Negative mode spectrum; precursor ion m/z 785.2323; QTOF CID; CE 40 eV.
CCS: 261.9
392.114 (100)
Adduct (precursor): [2M-H]-. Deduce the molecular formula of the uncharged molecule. C18H15F4N5O. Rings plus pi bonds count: 12.
